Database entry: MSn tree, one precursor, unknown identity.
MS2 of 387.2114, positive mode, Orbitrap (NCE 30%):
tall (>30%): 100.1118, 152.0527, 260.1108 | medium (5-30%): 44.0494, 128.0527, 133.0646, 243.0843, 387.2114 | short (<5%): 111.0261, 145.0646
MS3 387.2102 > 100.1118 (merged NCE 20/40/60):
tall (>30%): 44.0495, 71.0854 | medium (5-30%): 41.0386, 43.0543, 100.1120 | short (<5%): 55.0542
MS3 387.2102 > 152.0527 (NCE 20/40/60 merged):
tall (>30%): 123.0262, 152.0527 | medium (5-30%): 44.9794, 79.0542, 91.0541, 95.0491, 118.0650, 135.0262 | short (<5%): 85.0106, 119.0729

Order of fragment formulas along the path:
C22H31N2O2S+ -(C16H17NO2S)-> C6H14N+
C22H31N2O2S+ -(C14H21NO2)-> C8H10NS+
Note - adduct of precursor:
[M+H]+
What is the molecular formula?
C22H30N2O2S
Any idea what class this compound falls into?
Carboxylic acids and derivatives / Amino acids, peptides, and analogues
Name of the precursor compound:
RU-SKI 43
Annotated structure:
c12sccc1C(COc1cccc(C)c1)N(C(=O)CNCC(C)CC)CC2
